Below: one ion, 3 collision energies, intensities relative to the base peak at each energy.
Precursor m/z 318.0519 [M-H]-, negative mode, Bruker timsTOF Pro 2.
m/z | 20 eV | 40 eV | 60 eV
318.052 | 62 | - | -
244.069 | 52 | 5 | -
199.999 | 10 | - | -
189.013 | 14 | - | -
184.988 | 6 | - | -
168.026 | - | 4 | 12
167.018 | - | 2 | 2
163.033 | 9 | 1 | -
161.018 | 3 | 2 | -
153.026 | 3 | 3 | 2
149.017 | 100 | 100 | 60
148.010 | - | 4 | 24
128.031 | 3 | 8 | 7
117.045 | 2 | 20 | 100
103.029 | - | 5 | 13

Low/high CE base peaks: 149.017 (C7H5N2S-) / 117.045 (C7H5N2-).
FORMULA: C15H11F2N3OS
SMILES: O=C(CSc1ncc2ccccn12)Nc1ccc(F)c(F)c1
